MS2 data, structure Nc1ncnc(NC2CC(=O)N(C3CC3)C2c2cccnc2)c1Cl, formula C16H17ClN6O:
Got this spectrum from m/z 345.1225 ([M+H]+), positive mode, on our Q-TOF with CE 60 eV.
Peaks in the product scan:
dominant (> 30 %): 91.054,117.058 [C8H7N+],118.065 [C8H8N+],144.068 [C9H8N2+],145.028 [C4H6ClN4+],145.076 [C9H9N2+] | intermediate (5–30 %): 118.017,173.107 [C11H13N2+]
